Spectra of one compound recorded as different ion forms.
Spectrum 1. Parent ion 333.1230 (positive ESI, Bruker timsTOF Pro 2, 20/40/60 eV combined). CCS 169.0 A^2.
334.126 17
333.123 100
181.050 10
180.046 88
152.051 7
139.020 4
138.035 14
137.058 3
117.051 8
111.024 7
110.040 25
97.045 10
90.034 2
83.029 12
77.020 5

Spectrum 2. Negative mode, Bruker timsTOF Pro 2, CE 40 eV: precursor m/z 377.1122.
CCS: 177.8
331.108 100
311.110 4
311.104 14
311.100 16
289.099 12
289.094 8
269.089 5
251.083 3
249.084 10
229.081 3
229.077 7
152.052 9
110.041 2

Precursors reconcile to 332.1157 from 333.1230 as [M+H]+, 332.1140 from 377.1122 as [M+HCOO]-.
Formula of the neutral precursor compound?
C15H16F4N2O2
Which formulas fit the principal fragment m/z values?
from the [M+H]+ precursor, 180.046 C9H7FNO2+; 138.035 C7H5FNO+; 110.040 C6H5FN+; 97.045 C6H6F+; 83.029 C5H4F+
Annotated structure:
CC(=O)Nc1ccc(F)c(C(=O)N2CCCC(C(F)(F)F)C2)c1
Name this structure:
N-{4-fluoro-3-[3-(trifluoromethyl)piperidine-1-carbonyl]phenyl}acetamide
